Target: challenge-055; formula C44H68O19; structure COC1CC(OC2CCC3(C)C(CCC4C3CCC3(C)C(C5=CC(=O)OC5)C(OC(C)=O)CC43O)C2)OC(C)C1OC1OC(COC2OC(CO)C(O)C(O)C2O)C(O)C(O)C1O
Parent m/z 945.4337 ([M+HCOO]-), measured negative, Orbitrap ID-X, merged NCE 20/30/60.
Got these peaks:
# big peaks [>30%]
59.0135, 71.0134, 85.0291, 89.0241, 101.0240, 113.0241, 161.0451
# mid-size peaks [5-30%]
73.0291, 119.0347, 125.0241, 143.0345, 179.0556, 221.0657, 263.0763, 323.0958
